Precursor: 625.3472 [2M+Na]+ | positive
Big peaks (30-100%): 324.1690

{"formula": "C17H23N3O2", "precursor_ion": "C34H46N6NaO4+", "fragments": "324.1690 C17H23N3NaO2+", "instrument": "Bruker timsTOF Pro 2", "collision_energy": "40 eV", "ccs": "236.8"}
